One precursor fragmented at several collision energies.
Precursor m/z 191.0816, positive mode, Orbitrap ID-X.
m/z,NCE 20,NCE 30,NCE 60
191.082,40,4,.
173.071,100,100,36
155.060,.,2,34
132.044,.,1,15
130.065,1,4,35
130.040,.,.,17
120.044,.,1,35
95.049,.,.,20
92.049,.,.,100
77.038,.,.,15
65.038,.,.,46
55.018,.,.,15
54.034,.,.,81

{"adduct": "[M+H]+", "fragments": "173.071 C10H9N2O+; 155.060 C10H7N2+; 77.038 C6H5+", "formula": "C10H10N2O2", "smiles": "CC(O)c1nc(=O)c2ccccc2[nH]1", "name": "Chrysogine"}
